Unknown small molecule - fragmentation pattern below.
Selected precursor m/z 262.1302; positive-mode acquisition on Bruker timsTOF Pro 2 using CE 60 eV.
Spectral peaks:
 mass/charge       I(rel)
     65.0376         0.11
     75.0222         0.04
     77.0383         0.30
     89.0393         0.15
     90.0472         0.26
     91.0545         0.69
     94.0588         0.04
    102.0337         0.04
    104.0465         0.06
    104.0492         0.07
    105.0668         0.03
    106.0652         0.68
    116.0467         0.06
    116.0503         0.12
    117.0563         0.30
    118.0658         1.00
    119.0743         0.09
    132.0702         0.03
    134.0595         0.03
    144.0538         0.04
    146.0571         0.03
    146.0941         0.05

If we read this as [M+H]+, the neutral should be 262.1302 - 1.0073 = 261.1229 Da.
11 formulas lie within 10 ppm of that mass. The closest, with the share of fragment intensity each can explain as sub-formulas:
C12H15N5O2 +1.3 ppm, 91%
C7H18F3N5S -2.2 ppm, 35%
C9H16FN5O3 -3.0 ppm, 65%
C7H16ClN9 +4.6 ppm, 49%
C10H20N3O3P -5.0 ppm, 65%
Since C12H15N5O2 explains more fragment intensity than any rival, it was chosen (+1.3 ppm, RDBE 8).
Subformula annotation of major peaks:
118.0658 C8H8N+, loss of C4H8N4O2
117.0563 C8H7N+, loss of C4H9N4O2
106.0652 C7H8N+, loss of C5H8N4O2
91.0545 C7H7+, loss of C5H9N5O2; benzyl/tropylium
77.0383 C6H5+, loss of C6H11N5O2; phenyl
Rough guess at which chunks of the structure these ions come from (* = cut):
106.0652 *Cc1ccc(N*)cc1
91.0545 *Cc1ccc(*)cc1
77.0383 *c1ccc(*)cc1
Assigned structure CCOCC(=O)Nc1ccc(Cc2nnn[nH]2)cc1; molecular formula C12H15N5O2.
